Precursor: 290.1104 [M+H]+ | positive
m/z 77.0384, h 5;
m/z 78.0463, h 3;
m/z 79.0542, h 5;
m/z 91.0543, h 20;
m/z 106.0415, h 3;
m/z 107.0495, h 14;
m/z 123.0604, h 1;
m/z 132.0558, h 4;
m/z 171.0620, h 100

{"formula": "C15H13F2N3O", "smiles": "FC(F)COc1cccc(CNc2cc(C#N)ccn2)c1", "instrument": "Bruker timsTOF Pro 2", "collision_energy": "40 eV", "ccs": "165.1"}
